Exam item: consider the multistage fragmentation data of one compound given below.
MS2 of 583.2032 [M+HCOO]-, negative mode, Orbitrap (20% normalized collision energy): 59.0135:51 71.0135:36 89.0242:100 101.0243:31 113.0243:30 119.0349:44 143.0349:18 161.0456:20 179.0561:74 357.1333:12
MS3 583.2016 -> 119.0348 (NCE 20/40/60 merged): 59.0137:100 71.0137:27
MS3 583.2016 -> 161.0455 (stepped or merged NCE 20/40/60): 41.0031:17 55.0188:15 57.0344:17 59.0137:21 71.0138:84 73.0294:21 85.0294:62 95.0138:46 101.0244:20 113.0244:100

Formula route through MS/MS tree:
C27H35O14- -(C23H28O10)-> C4H7O4-
C27H35O14- -(C21H26O9)-> C6H9O5-
Which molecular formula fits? C26H34O12. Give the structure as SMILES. COc1cc(C2OCC(C(OC3OC(CO)C(O)C(O)C3O)c3ccc(O)c(OC)c3)C2CO)ccc1O. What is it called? Tanegoside (Not validated).
